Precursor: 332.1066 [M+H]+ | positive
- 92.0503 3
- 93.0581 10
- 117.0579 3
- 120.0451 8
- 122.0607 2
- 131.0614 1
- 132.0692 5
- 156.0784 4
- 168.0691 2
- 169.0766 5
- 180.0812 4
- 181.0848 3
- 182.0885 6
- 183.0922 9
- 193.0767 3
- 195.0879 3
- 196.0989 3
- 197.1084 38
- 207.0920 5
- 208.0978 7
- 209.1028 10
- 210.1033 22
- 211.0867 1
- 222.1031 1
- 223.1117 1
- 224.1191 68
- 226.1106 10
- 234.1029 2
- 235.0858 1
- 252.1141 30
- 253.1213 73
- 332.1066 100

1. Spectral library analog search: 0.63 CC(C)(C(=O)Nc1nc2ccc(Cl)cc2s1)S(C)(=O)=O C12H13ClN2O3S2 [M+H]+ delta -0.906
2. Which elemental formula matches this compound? C16H17N3O3S
3. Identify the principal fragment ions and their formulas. 253.1213 C15H15N3O+, 252.1141 C15H14N3O+, 224.1191 C14H14N3+, 210.1033 C13H12N3+, 197.1084 C13H13N2+
4. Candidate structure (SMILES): Cc1ccc(C(=O)Nc2cccc3c2CCN3S(C)(=O)=O)cn1
5. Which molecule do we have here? N-(1-methanesulfonyl-2,3-dihydro-1H-indol-4-yl)-6-methylpyridine-3-carboxamide
6. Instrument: Bruker timsTOF Pro 2
7. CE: 20/40/60 eV combined
8. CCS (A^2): 165.7
